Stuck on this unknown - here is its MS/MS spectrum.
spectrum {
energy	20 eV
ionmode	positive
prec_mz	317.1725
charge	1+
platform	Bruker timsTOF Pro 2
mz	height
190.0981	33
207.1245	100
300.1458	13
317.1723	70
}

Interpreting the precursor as [M+H]+ gives M = 317.1725 - 1.0073, i.e. 316.1652 Da.
Taking C15H20N6O2 from the 31 candidates at 10 ppm (+1.4 ppm error, RDBE 9).
The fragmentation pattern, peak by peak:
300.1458 C15H18N5O2+, loss of ammonia (H3N)
207.1245 C10H15N4O+, loss of C5H6N2O
190.0981 C10H12N3O+, loss of C5H9N3O
Which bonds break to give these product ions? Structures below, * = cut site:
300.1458 *C(=O)c1cc(C2CCCN(Cc3noc(C4CC4)n3)C2)n[nH]1
207.1245 *CN1CCCC(c2cc(C(N)=O)[nH]n2)C1
190.0981 *CN1CCCC(c2cc(C(*)=O)[nH]n2)C1
Solution: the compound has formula C15H20N6O2 and SMILES c1c(C2CCCN(Cc3noc(C4CC4)n3)C2)n[nH]c1C(N)=O.
